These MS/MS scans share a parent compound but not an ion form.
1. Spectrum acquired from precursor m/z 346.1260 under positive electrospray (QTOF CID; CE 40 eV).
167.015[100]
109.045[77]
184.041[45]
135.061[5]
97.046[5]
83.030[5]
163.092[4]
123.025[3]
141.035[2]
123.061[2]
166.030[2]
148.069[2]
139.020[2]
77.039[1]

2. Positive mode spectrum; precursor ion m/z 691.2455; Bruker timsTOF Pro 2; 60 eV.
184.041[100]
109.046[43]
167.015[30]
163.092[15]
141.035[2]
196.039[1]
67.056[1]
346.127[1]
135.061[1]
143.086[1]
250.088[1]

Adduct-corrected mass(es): 345.1187 from 346.1260 as [M+H]+; 345.1191 from 691.2455 as [2M+H]+.
Formula	C19H17F2NO3
Fragments	from the [M+H]+ precursor, 184.041 C8H7FNO3+; 167.015 C8H4FO3+; 163.092 C11H12F+; 135.061 C9H8F+
Name	3-fluoro-4-({1-[(3-fluorophenyl)methyl]cyclobutyl}carbamoyl)benzoic acid
Smiles	O=C(O)c1ccc(C(=O)NC2(Cc3cccc(F)c3)CCC2)c(F)c1
